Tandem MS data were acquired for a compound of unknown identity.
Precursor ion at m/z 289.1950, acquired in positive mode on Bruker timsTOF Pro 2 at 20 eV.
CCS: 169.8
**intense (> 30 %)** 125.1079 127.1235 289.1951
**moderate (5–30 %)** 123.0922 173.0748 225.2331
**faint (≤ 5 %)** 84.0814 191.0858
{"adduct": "[M+H]+", "formula": "C14H28N2O2S", "smiles": "CCCC(CCC)S(=O)(=O)N1CCN2CCCC2C1"}
